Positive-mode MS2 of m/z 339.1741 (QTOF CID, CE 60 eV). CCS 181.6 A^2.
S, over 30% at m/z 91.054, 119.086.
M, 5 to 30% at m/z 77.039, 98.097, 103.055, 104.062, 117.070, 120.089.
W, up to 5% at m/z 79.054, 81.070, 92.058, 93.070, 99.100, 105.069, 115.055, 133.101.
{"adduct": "[M+H]+", "candidate_formulas": "C17H26N2O3S (+1.2 ppm), C20H22F4 (+3.1 ppm), C15H31O4PS (-3.7 ppm), C14H24F2N2O5 (+4.4 ppm), C14H28Cl2N4O (+8.3 ppm); 42 CHNOPSFCl formulas within 10 ppm", "formula": "C17H26N2O3S", "fragments": "119.086 C9H11+, 117.070 C9H9+, 104.062 C8H8+, 98.097 C6H12N+, 91.054 C7H7+", "diagnostic_ions": "91.054 = benzyl/tropylium, 77.039 = phenyl", "smiles": "Cc1ccc(CCC(=O)N2CCC(CS(N)(=O)=O)CC2)c(C)c1"}
